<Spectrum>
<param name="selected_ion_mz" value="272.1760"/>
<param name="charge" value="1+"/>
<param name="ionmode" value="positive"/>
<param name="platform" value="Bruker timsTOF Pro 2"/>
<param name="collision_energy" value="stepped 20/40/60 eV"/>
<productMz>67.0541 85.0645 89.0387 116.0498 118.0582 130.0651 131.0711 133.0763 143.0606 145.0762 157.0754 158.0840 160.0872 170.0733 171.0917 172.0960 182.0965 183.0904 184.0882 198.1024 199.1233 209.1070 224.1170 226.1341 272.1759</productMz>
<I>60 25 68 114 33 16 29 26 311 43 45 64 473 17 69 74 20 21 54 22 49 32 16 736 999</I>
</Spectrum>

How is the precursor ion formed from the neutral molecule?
[M+H]+
neutral_monoisotopic_mass:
271.1685
Ion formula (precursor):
C16H22N3O+
For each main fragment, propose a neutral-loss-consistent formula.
226.1341 C14H16N3+, 171.0917 C11H11N2+, 160.0872 C9H10N3+, 143.0606 C9H7N2+, 67.0541 C5H7+
Peak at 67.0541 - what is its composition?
C5H7+
Annotated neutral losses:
C2H6O (ethanol) to 226.1341
What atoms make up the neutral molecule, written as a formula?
C16H21N3O
Sum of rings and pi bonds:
8
Contained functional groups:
benzene ring; pyrimidine
Compound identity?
rac-N-[(1R,2R)-2-ethoxycyclopentyl]-6-methylquinazolin-4-amine
Structure, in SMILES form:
CCOC1CCCC1Nc1ncnc2ccc(C)cc12
